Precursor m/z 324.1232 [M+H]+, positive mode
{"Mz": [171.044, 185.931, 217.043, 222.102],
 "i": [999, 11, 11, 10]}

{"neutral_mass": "323.1158", "formula": "C19H17NO4", "fragments": "171.044 C11H7O2+", "groups": "amide; methoxy; benzene ring", "smiles": "COc1ccc(NC(=O)C2=Cc3ccccc3OC=C2)c(OC)c1", "instrument": "Orbitrap ID-X", "collision_energy": "NCE 30%"}
